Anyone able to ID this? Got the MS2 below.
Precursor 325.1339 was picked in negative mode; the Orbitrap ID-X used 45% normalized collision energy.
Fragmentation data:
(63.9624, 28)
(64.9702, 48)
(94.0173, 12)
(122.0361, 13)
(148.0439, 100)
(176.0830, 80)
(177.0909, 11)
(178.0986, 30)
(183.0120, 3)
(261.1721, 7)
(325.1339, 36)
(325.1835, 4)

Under [M-H]-, neutral M equals 325.1339 + 1.0073 = 326.1412 Da.
Searched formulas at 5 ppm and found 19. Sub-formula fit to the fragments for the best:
C14H22N4O3S -0.3 ppm, 100%
C12H16F2N8O -1.0 ppm, 75%
C14H20ClFN6 -3.1 ppm, 74%
C11H23FN4O4S -3.8 ppm, 59%
The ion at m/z 64.9702 discriminates the candidates: C14H22N4O3S gives HO2S-, while C12H16F2N8O offers no subformula.
Most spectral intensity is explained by C14H22N4O3S; it sits at -0.3 ppm with RDBE 6.
MS2 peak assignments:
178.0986 C9H12N3O-, loss of C5H9NO2S
176.0830 C9H10N3O-, loss of C5H11NO2S
148.0439 C5H10NO2S-, loss of C9H11N3O
122.0361 C5H4N3O-, loss of C9H17NO2S
94.0173 C4H2N2O-, loss of C10H19N2O2S
64.9702 HO2S-, loss of C14H20N4O
63.9624 O2S-, loss of C14H21N4O
Parts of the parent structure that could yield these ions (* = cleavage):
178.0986 *C1CCN(C(=O)c2cn[nH]c2)CC1
176.0830 *C1CCN(C(=O)c2cn[nH]c2)CC1
148.0439 *S(=O)(=O)N1CCCCC1
94.0173 *C(=O)c1cn[nH]c1
All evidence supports C14H22N4O3S with the connectivity O=C(c1cn[nH]c1)N1CCC(S(=O)(=O)N2CCCCC2)CC1.
